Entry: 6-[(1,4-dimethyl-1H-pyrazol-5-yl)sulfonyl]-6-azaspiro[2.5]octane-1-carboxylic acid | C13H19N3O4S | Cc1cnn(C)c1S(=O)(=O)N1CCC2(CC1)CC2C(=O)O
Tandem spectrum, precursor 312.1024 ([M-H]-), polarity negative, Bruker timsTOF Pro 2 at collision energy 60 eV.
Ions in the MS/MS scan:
63.963: 96 O2S-, 68.051: 299 C4H6N-, 77.966: 999 NO2S-, 79.983: 76 H2NO2S-, 95.062: 526 C5H7N2-, 95.066: 70, 159.025: 25, 174.035: 345
